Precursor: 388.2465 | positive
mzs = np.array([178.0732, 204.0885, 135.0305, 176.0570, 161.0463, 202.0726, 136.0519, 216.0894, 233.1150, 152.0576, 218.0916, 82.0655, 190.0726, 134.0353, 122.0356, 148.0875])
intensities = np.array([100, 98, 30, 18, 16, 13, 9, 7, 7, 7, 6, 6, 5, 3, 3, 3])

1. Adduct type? [M+H]+
2. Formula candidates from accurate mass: C19H29N7O2 (+2.5 ppm), C16H30F5N5 (-7.5 ppm), C12H34FN9S2 (+7.6 ppm); 39 CHNOPSFCl formulas within 10 ppm
3. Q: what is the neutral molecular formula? C19H29N7O2
4. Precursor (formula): C19H30N7O2+
5. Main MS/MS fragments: 233.1150 C10H13N6O+, 216.0894 C10H10N5O+, 204.0885 C9H10N5O+, 202.0726 C9H8N5O+, 178.0732 C7H8N5O+, 176.0570 C7H6N5O+, 161.0463 C7H5N4O+, 135.0305 C5H3N4O+
6. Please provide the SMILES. CC(C)(C)n1ncc2c(=O)[nH]c(N3CCN(CC(=O)N4CCCC4)CC3)nc21
7. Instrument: Bruker timsTOF Pro 2
8. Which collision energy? 60 eV
9. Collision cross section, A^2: 206.1
